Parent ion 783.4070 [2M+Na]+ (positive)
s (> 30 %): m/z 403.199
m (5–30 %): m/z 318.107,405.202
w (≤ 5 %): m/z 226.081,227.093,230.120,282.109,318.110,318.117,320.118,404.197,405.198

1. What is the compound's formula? C23H28N2O3
2. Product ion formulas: 403.199 C23H28N2NaO3+; 318.110 C18H17NNaO3+
3. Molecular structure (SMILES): CC(Oc1ccccc1C(=O)N1CCCCC1)C(=O)NCCc1ccccc1
4. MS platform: Bruker timsTOF Pro 2
5. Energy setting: 60 eV
